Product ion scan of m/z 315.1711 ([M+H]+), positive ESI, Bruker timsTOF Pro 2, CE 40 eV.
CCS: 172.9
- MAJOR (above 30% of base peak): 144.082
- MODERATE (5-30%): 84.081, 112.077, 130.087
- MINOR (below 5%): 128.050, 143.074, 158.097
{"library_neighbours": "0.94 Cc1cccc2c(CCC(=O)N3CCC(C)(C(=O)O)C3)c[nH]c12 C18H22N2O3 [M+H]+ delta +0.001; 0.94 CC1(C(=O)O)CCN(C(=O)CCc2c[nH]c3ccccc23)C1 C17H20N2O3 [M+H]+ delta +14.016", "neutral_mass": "314.1630", "formula": "C18H22N2O3", "diagnostic_ions": "84.081 = tetrahydropyridinium (piperidine type)", "smiles": "Cn1cc(CCC(=O)N2CCCC(C(=O)O)C2)c2ccccc21"}
